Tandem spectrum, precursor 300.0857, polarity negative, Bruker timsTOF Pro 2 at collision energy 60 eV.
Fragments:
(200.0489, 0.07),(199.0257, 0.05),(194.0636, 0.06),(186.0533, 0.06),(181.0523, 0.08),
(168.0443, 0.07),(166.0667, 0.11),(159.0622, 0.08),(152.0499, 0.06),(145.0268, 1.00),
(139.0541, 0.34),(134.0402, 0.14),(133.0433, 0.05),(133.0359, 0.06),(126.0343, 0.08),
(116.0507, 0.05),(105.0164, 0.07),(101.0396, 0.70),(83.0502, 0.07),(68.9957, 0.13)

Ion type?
[M-H]-
Mass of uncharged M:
301.0926
Which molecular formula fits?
C14H14F3NO3
Connectivity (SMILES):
CN(Cc1ccccc1C(F)(F)F)C(=O)C1(C(=O)O)CC1
